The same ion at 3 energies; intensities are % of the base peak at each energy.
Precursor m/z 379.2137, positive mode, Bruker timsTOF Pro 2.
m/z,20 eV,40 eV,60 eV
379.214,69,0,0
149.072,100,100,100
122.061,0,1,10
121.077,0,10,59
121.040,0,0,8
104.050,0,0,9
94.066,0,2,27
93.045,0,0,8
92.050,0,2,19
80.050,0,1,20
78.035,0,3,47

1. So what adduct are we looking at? [M+H]+
2. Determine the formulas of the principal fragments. 149.072 C8H9N2O+; 121.077 C7H9N2+; 94.066 C6H8N+; 92.050 C6H6N+; 80.050 C5H6N+; 78.035 C5H4N+
3. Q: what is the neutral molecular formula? C22H26N4O2
4. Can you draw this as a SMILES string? COc1ccc2[nH]cc(C3CCN(C(=O)c4cccnc4N(C)C)CC3)c2c1
